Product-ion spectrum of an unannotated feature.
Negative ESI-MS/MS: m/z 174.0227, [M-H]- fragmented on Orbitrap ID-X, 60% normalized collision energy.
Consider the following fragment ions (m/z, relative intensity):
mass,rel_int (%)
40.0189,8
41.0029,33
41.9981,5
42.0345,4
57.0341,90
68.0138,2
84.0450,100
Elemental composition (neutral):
C6H9NO3S
Proposed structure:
CC(=O)N1CSCC1C(=O)O
